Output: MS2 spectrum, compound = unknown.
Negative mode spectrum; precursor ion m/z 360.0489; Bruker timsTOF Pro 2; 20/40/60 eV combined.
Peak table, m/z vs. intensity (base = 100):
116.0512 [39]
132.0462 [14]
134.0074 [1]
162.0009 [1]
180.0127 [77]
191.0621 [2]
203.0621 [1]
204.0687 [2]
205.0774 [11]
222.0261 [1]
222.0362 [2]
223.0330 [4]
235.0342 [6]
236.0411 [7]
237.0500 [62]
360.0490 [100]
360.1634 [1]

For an [M-H]- ion, the uncharged species has mass 360.0489 + 1.0073 = 361.0562 Da.
Neutral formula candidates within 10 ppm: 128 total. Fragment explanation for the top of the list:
C16H13ClFN5S -0.7 ppm, 100%
C14H9F2N7OS +1.2 ppm, 100%
C16H15N3O3S2 +1.9 ppm, 100%
Parsimony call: C16H15N3O3S2 (+1.9 ppm, RDBE 11) beats C16H13ClFN5S, which covers the fragments equally but needs more heteroatom kinds.
How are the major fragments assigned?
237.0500 C14H9N2S-, loss of C2H5NO3S
235.0342 C14H7N2S-, loss of C2H7NO3S
223.0330 C13H7N2S-, loss of C3H7NO3S
180.0127 C8H6NO2S-, loss of C8H8N2OS
116.0512 C8H6N-, loss of C8H8N2O3S2
Match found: C16H15N3O3S2 / Cc1cc(C#N)ccc1S(=O)(=O)Nc1ccccc1SCC(N)=O
